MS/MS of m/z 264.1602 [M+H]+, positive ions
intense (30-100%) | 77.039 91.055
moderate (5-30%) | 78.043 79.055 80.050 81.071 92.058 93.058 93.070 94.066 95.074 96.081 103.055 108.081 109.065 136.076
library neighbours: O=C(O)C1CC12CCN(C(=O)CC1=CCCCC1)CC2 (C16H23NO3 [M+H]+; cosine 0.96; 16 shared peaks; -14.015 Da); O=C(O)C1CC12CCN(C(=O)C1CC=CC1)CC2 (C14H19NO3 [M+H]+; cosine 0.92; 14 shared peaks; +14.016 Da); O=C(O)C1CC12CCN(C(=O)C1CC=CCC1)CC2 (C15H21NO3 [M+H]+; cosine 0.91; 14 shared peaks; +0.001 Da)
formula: C15H21NO3
fragments: 93.070 C7H9+, 91.055 C7H7+, 81.071 C6H9+, 79.055 C6H7+, 77.039 C6H5+
rdbe: 6
smiles: O=C(O)C1CC12CCN(C(=O)CC1C=CCC1)CC2
instrument: Bruker timsTOF Pro 2
collision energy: 60 eV
ccs: 162.7
